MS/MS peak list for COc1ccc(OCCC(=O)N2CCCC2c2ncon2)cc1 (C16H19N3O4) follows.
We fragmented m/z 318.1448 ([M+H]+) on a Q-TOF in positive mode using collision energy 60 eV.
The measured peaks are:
70.065 (100, C4H8N+), 77.039 (99, C6H5+), 78.034 (11, C5H4N+), 79.054 (15, C6H7+), 92.026 (47, C4H2N3+), 94.042 (16, C4H4N3+), 107.049 (50, C7H7O+), 109.065 (32, C7H9O+)
